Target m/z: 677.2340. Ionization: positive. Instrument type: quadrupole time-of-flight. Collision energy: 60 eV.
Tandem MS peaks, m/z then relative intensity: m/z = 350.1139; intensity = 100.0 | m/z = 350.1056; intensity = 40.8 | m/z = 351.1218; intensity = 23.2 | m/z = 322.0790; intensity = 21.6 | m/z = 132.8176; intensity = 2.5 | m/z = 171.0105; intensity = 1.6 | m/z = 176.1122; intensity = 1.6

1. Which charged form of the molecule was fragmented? [2M+Na]+
2. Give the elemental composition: C17H17N3O4
3. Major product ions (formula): 322.0790 C15H13N3NaO4+
4. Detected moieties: methoxy; benzene ring
5. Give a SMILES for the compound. COc1ccc(-c2noc(-c3coc(C4CCC4)n3)n2)cc1OC
